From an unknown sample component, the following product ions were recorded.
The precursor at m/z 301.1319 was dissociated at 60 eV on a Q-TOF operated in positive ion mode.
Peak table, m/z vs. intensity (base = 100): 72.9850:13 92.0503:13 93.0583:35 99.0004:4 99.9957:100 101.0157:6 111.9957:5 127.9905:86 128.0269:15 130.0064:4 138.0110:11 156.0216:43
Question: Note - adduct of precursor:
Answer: [M+H]+
Question: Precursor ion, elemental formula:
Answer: C14H22ClN2O3+
Question: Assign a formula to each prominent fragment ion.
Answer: 156.0216 C7H7ClNO+; 138.0110 C7H5ClN+; 128.0269 C6H7ClN+; 127.9905 C5H3ClNO+; 111.9957 C5H3ClN+; 99.9957 C4H3ClN+; 93.0583 C6H7N+; 92.0503 C6H6N+
Question: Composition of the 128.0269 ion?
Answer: C6H7ClN+
Question: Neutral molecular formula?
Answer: C14H21ClN2O3
Question: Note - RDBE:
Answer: 5
Question: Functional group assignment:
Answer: carboxylic acid; amide; aryl chloride
Question: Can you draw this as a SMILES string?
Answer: CCn1cc(Cl)cc1C(=O)N(CC(=O)O)CC(C)(C)C
